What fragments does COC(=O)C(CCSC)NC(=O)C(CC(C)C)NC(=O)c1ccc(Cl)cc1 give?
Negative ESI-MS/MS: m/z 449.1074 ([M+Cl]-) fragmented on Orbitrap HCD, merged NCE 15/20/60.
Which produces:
41.9979   235, 46.9954   212, 154.0052   270, 337.1126   82, 381.1031   115, 413.1293   1000, 449.1058   209
